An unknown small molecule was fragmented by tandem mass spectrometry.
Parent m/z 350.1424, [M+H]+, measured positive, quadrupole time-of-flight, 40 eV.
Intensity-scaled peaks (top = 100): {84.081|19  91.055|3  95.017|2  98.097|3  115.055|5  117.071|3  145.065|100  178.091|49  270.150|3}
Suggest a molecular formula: C18H23NO4S
Molecular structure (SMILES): C(C1CCCCN1C(=O)Cc1coc2cc(C)ccc12)S(C)(=O)=O
